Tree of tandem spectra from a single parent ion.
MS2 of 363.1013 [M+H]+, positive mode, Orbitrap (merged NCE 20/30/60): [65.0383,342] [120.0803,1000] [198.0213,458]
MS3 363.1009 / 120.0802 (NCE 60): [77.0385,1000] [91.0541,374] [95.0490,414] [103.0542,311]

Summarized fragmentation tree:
C17H19N2O5S+, minus C9H9NO5S gives C8H10N+
Q: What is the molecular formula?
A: C17H18N2O5S
Q: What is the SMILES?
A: O=S(=O)(NC(Cc1ccccc1)C(=O)O)c1ccc(NC(C)=O)cc1
